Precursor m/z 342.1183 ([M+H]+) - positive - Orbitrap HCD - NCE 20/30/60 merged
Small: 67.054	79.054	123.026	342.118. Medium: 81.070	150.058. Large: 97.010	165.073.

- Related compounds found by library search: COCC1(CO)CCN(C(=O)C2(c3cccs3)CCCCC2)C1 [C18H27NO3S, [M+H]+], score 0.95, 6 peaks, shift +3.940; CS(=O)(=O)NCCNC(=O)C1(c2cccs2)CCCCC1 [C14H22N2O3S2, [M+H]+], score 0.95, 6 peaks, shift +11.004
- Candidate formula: C16H23NO3S2
- Precursor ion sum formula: C16H24NO3S2+
- What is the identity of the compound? 3-methanesulfonyl-1-[1-(thiophen-2-yl)cyclohexanecarbonyl]pyrrolidine
- SMILES: CS(=O)(=O)C1CCN(C(=O)C2(c3cccs3)CCCCC2)C1
